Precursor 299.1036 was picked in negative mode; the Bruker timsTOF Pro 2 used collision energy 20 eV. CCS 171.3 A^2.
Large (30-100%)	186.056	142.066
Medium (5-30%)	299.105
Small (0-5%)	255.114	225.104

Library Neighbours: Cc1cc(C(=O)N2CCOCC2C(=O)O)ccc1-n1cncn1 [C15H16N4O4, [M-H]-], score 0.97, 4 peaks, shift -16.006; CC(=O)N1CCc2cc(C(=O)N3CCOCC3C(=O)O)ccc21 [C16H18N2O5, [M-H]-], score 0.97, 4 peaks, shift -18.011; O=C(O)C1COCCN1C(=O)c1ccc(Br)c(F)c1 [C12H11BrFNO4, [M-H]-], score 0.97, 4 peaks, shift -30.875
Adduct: [M-H]-
Neutral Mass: 300.1110
Formula: C16H16N2O4
Precursor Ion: C16H15N2O4-
Fragments: 142.066 C10H8N-
Smiles: Cc1cc(C(=O)N2CCOCC2C(=O)O)c2ccccc2n1
